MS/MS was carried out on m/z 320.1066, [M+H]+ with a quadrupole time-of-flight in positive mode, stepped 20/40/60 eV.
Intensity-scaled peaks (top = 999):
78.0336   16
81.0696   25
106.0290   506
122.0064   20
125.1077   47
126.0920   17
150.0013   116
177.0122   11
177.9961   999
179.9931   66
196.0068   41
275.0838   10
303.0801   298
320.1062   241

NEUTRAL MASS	319.0991
FORMULA	C15H17N3O3S
RDBE	9
GROUPS	amide; piperidine; furan; thiazole
SMILES	CC1CCC(C(N)=O)CN1C(=O)c1csc(-c2ccco2)n1
